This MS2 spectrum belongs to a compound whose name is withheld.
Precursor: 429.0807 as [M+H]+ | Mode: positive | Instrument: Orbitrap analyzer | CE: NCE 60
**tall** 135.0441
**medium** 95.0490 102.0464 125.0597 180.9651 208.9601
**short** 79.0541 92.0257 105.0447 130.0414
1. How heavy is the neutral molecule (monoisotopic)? 428.0736
2. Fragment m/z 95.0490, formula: C6H7O+
3. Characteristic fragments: 135.0441 = methylenedioxybenzyl or methoxybenzoyl
4. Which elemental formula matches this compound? C21H21BrN2O3
5. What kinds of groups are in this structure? amide; methoxy; benzene ring; piperazine; aryl bromide
6. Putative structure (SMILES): COc1ccc(C(=O)N2CCN(C(=O)C=Cc3ccc(Br)cc3)CC2)cc1
